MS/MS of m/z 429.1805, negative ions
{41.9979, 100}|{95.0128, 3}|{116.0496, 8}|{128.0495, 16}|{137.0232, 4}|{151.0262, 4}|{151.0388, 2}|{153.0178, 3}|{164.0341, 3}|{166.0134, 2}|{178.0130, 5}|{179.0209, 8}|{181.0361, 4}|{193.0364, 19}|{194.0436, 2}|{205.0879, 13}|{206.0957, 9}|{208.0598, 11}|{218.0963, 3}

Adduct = [M-H]-
Neutral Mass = 430.1893
Formula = C26H26N2O4
Fragments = 208.0598 C10H10NO4-; 206.0957 C15H12N-; 193.0364 C9H7NO4-; 128.0495 C9H6N-; 41.9979 CNO-
Class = Indoles and derivatives
Groups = amide; methoxy; benzene ring; indole
Smiles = COc1cc(C(=O)NCC(c2ccccc2)c2c[nH]c3ccccc23)cc(OC)c1OC
Instrument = Orbitrap ID-X
Collision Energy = 60% (normalized)
